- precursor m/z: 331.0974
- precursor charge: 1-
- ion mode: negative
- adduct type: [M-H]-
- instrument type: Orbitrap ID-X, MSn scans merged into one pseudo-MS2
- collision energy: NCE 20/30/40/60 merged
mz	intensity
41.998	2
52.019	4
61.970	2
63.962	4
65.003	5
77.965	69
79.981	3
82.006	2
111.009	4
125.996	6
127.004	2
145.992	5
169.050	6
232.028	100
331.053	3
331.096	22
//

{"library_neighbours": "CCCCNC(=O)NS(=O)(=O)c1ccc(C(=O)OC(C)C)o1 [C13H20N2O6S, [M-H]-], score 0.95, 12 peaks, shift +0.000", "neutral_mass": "332.1049", "candidate_formulas": "C9H17ClN10S (0.0 ppm), C21H16O4 (-0.5 ppm), C16H16F4O3 (+3.4 ppm), C14H13F5N4 (-4.1 ppm), C9H19F2N4O5P (-4.3 ppm); 43 CHNOPSFCl formulas within 5 ppm", "formula": "C21H16O4", "groups": "ketone, benzene ring, furan", "smiles": "Cc1cc(=O)oc2c(C)c3oc(C(=O)c4ccccc4)c(C)c3cc12"}
